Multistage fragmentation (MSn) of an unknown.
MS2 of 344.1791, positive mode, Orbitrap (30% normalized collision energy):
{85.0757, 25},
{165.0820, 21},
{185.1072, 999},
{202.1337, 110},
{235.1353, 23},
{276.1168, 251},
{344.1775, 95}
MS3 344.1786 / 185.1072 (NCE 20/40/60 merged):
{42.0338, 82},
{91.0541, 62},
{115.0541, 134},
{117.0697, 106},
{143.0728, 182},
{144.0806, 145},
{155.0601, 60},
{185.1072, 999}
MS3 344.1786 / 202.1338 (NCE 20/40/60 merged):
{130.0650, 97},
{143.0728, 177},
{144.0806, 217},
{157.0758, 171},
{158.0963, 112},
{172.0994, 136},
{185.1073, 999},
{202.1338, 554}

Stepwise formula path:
C19H26N3OS+, minus C7H13NOS gives C12H13N2+
C19H26N3OS+, minus C7H10OS gives C12H16N3+
- How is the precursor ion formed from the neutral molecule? [M+H]+
- Molecular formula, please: C19H25N3OS
- Top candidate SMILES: C(SC1CCCC1)C(=O)NCCc1ccc(-c2cnn(C)c2)cc1
